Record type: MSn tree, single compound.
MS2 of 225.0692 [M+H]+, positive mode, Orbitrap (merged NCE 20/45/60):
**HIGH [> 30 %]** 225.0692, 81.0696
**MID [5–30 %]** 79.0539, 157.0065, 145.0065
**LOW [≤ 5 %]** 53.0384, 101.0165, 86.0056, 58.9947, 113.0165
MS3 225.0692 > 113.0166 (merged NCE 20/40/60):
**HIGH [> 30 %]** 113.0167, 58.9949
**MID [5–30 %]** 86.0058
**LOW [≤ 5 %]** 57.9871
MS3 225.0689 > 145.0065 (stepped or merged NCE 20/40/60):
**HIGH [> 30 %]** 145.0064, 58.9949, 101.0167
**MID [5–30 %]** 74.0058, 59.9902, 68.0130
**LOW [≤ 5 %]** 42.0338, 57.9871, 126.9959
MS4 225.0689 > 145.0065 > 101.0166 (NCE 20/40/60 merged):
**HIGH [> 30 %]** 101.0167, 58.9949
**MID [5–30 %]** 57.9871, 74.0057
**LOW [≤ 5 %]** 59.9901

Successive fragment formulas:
C10H13N2O2S+ -(C6H8O2)-> C4H5N2S+
C10H13N2O2S+ -(C6H8)-> C4H5N2O2S+ -(CO2)-> C3H5N2S+
- Molecular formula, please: C10H12N2O2S
- Structural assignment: n1cc(C(=O)O)sc1N1CC2CCC1C2
